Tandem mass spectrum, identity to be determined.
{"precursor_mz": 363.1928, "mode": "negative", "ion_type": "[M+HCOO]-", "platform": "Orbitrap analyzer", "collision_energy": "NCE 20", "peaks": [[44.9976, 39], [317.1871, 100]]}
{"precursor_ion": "C19H27N2O5-", "fragments": "317.1871 C18H25N2O3-", "formula": "C18H26N2O3", "smiles": "COCCN1C(=O)CCc2cc(NC(=O)CC(C)(C)C)ccc21", "name": "N-[1-(2-METHOXYETHYL)-2-OXO-1,2,3,4-TETRAHYDROQUINOLIN-6-YL]-3,3-DIMETHYLBUTANAMIDE"}
